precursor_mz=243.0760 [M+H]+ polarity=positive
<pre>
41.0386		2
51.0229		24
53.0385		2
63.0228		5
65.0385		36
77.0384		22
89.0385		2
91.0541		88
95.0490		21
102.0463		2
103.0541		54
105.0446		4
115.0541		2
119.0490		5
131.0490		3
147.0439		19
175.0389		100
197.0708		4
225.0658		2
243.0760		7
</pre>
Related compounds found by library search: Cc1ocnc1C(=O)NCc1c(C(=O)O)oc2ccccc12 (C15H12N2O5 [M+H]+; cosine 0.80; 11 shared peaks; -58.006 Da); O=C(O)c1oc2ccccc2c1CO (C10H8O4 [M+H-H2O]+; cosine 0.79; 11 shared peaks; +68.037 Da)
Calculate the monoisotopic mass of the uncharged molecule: 242.0691
Which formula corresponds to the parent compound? C13H10N2O3
Give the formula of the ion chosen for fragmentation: C13H11N2O3+
Propose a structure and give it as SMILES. O=C(O)c1oc2ccccc2c1Cn1cccn1
Which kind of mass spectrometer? Orbitrap ID-X, MSn scans merged into one pseudo-MS2
Energy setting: NCE 20/30/40/60 merged
